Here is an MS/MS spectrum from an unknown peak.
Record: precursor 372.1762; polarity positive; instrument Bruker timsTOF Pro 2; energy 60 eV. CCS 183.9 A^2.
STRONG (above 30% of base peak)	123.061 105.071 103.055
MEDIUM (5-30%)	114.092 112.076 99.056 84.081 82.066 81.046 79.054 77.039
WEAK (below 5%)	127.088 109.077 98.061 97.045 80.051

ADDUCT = [M+H]+
NEUTRAL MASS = 371.1679
DIAGNOSTIC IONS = 84.081 = tetrahydropyridinium (piperidine type)
FORMULA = C17H26FN3O3S
GROUPS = sulfonamide, urea, benzene ring, piperidine, aryl fluoride
SMILES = CCCS(=O)(=O)NC1CCN(C(=O)NCc2ccc(C)c(F)c2)CC1
